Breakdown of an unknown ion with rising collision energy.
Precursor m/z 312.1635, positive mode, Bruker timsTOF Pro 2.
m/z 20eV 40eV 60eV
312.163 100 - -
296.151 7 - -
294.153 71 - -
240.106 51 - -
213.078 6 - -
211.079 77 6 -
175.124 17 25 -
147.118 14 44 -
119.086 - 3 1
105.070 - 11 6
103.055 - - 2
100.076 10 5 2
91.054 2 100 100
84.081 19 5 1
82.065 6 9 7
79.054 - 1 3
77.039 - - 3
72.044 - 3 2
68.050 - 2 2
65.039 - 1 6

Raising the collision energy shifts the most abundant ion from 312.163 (C16H26NO3S+) to 91.054 (C7H7+).
{"adduct": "[M+H]+", "fragments": "294.153 C16H24NO2S+, 240.106 C12H18NO2S+, 211.079 C11H15O2S+, 147.118 C11H15+, 105.070 C8H9+, 91.054 C7H7+, 84.081 C5H10N+", "formula": "C16H25NO3S", "smiles": "CC(C)CCc1ccc(S(=O)(=O)N2CCC(O)CC2)cc1"}
